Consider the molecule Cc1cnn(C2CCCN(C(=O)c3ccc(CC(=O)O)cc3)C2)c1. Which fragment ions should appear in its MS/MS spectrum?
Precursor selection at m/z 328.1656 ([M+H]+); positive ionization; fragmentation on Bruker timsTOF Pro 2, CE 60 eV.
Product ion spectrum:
s (over 30%) | 77.039, 79.055, 89.039, 135.045, 163.039
m (5 to 30%) | 107.050, 117.034, 163.051
Collision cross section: 182.9
